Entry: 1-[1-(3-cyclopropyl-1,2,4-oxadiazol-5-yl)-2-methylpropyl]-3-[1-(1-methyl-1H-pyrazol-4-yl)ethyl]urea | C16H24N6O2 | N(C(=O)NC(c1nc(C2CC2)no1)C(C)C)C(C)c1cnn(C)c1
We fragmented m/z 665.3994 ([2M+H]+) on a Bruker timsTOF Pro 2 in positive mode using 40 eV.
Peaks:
+++ (above 30% of base peak): 109.077 [C6H9N2+]
++ (5-30%): 182.131; 225.136 [C10H17N4O2+]
+ (below 5%): 72.081 [C4H10N+]; 152.084 [C7H10N3O+]; 208.109 [C10H14N3O2+]
Collision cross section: 248.8
